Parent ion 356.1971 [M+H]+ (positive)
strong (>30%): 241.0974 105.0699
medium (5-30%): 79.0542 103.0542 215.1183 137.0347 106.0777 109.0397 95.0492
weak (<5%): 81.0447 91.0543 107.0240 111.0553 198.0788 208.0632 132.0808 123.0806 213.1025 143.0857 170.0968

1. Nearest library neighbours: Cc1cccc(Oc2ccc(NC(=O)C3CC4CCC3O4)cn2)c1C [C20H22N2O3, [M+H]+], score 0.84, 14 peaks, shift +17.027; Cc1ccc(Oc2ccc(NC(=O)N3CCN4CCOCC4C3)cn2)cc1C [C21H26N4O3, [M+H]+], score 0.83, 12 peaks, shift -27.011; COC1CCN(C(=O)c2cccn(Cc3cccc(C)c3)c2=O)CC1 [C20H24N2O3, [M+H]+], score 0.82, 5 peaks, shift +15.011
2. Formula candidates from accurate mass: C20H25N3O3 (+0.7 ppm), C18H30NO4P (-4.0 ppm), C15H25F4N3O2 (+4.3 ppm), C15H34ClN3S2 (+4.4 ppm); 22 CHNOPSFCl formulas within 5 ppm
3. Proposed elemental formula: C20H25N3O3
4. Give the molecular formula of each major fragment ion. 241.0974 C14H13N2O2+, 105.0699 C8H9+, 79.0542 C6H7+
5. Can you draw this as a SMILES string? Cc1cccc(Oc2ccc(NC(=O)NC3(C)CCOCC3)cn2)c1C
6. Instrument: Orbitrap ID-X
7. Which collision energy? NCE 60
